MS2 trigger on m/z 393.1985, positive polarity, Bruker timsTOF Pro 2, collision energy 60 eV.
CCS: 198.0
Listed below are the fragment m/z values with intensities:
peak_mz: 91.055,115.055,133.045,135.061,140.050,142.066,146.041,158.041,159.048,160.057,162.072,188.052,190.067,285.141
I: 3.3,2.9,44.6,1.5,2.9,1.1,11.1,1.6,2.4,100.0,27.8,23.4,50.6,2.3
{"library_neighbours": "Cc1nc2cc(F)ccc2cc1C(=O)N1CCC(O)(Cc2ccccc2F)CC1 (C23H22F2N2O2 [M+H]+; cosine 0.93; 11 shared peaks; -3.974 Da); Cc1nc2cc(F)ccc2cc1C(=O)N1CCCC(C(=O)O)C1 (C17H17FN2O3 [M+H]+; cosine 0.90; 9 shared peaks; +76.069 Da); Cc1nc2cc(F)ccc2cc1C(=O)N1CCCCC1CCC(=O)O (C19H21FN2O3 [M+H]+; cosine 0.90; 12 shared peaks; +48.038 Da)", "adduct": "[M+H]+", "formula": "C24H25FN2O2", "smiles": "Cc1nc2cc(F)ccc2cc1C(=O)N1CCC(CO)(Cc2ccccc2)CC1"}
